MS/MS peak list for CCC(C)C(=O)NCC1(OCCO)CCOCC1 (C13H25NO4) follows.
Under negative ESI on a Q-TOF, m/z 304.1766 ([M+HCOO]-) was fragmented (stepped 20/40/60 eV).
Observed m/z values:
(166.123 : 21)
(168.139 : 4)
(196.135 : 35)
(258.170 : 100)
CCS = 172.2
